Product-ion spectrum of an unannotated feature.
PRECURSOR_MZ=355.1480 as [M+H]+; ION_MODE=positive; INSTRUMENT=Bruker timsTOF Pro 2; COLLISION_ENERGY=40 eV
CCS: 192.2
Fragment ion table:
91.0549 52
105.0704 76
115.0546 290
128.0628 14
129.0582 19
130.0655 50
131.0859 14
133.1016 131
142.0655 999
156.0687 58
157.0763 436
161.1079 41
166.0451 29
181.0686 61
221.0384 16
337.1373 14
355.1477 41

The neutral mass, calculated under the [M+H]+ assumption, is 355.1480 - 1.0073 = 354.1407 Da.
Mass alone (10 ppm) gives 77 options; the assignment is C20H22N2O2S, error +1.5 ppm, RDBE 11.
Consistent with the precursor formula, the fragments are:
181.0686 C10H13OS+, loss of C10H10N2O
157.0763 C10H9N2+, loss of C10H14O2S
156.0687 C10H8N2+, loss of C10H15O2S
142.0655 C10H8N+, loss of C10H15NO2S
133.1016 C10H13+, loss of C10H10N2O2S
130.0655 C9H8N+, loss of C11H15NO2S
115.0546 C9H7+, loss of C11H16N2O2S
Hence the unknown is CC(C)(C)c1ccc(S(=O)(=O)NCc2nccc3ccccc23)cc1, corresponding to C20H22N2O2S.
